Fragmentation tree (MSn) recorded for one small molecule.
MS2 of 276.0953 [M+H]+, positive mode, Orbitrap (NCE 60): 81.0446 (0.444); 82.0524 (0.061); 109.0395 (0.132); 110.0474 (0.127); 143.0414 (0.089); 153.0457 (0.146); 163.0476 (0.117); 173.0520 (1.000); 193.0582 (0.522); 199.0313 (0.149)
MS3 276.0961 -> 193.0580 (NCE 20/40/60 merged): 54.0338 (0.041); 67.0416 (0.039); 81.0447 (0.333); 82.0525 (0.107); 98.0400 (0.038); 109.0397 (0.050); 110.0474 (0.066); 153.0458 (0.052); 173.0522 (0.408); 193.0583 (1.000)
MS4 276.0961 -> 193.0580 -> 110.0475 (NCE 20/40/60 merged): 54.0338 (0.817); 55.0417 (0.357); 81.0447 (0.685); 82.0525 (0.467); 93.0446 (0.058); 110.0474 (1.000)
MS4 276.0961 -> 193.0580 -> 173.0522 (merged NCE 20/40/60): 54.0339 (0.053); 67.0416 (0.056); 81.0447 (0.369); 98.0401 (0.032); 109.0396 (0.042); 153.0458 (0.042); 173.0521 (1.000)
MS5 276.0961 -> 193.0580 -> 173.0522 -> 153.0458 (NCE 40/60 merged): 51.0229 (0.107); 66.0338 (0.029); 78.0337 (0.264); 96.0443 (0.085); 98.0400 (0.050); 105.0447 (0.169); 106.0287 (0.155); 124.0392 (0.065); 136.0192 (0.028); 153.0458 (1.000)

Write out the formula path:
C11H13F3N3O2+ -(C4H5NO)-> C7H8F3N2O+ -(C2H2F3)-> C5H6N2O+
C11H13F3N3O2+ -(C4H5NO)-> C7H8F3N2O+ -(FH)-> C7H7F2N2O+ -(FH)-> C7H6FN2O+
Molecular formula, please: C11H12F3N3O2. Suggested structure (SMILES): O=C(Nc1cccn(CC(F)(F)F)c1=O)NC1CC1.
